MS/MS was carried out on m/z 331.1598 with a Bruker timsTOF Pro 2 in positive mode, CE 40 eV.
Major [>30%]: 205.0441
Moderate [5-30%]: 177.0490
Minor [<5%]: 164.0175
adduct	[M+H]+
candidate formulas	C14H29ClFO3P (-0.5 ppm), C12H17F3N8 (-0.9 ppm), C17H22N4OS (+3.3 ppm); 45 CHNOPSFCl formulas within 10 ppm
formula	C17H22N4OS
groups	amide, secondary amine, piperidine, thiazole
smiles	Cc1cc(C(=O)NC2CC23CCNCC3)c(C)n1-c1nccs1
name	N-{6-azaspiro[2.5]octan-1-yl}-2,5-dimethyl-1-(1,3-thiazol-2-yl)-1H-pyrrole-3-carboxamide
